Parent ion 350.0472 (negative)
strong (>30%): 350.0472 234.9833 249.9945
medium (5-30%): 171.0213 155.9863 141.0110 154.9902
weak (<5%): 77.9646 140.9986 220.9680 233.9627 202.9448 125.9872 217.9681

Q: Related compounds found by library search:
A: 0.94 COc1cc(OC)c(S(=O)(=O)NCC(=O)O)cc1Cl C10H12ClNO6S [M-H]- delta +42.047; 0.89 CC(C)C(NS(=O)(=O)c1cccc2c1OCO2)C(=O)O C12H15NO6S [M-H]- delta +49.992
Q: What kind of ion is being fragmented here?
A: [M-H]-
Q: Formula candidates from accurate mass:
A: C13H18ClNO6S (+0.4 ppm), C14H20Cl2NO3P (-3.7 ppm), C17H9F4NO3 (+7.5 ppm), C14H8F3N5O3 (-9.8 ppm); 120 CHNOPSFCl formulas within 10 ppm
Q: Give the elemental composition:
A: C13H18ClNO6S
Q: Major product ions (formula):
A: 249.9945 C8H9ClNO4S-; 234.9833 C8H8ClO4S-; 171.0213 C8H8ClO2-; 154.9902 C7H4ClO2-; 141.0110 C7H6ClO-
Q: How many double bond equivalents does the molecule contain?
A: 5
Q: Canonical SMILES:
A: c1(OC)cc(OC)c(Cl)cc1S(=O)(=O)NC(C(=O)O)C(C)C
Q: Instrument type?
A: Bruker timsTOF Pro 2
Q: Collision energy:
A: 20/40/60 eV combined
Q: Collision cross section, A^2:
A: 185.0
